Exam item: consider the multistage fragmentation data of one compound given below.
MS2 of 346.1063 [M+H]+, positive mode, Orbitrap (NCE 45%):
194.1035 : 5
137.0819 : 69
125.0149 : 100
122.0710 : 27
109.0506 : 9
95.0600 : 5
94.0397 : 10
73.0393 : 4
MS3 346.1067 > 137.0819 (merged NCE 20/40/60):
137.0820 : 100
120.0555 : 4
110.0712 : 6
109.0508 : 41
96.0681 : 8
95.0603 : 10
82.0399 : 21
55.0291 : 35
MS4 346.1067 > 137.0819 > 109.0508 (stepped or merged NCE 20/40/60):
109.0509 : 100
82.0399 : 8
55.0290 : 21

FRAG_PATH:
C16H17ClN5O2+ -(C10H8ClNO2)-> C6H9N4+ -(C2H4)-> C4H5N4+
FORMULA: C16H16ClN5O2
SMILES: CCn1cc(-c2noc(CNC(=O)Cc3ccccc3Cl)n2)cn1
